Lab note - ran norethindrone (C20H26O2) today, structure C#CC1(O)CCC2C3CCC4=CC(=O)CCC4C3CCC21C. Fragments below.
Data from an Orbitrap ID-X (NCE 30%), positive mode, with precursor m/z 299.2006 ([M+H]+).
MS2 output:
Dominant [above 30% of base peak]: 212.1182
Intermediate [5-30%]: 83.0489 [C5H7O+] 109.0646 [C7H9O+] 119.0854 [C9H11+] 135.0439 145.1011 [C11H13+] 171.1167 [C13H15+] 231.1740 [C16H23O+] 299.1997 [C20H27O2+]
Minor [below 5%]: 131.0852 [C10H11+]
